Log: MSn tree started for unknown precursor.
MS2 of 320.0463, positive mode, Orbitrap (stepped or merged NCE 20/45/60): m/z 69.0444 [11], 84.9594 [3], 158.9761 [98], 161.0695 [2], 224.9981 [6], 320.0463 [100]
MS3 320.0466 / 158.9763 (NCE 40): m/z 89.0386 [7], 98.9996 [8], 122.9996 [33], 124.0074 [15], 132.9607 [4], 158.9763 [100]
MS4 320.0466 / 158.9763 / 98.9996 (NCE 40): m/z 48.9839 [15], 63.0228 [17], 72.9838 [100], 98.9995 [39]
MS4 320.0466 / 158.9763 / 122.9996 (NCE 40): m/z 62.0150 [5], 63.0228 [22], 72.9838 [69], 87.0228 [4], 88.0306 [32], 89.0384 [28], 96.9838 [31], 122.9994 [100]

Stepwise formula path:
C14H12Cl2N5+, minus C7H7N5 gives C7H5Cl2+, minus C2HCl gives C5H4Cl+
C14H12Cl2N5+, minus C7H7N5 gives C7H5Cl2+, minus ClH gives C7H4Cl+
Adduct: [M+H]+
Formula: C14H11Cl2N5
Smiles: Clc1ccc(CNc2cc(-n3ccnc3)ncn2)c(Cl)c1
Name: N-[(2,4-dichlorophenyl)methyl]-6-(1H-imidazol-1-yl)pyrimidin-4-amine
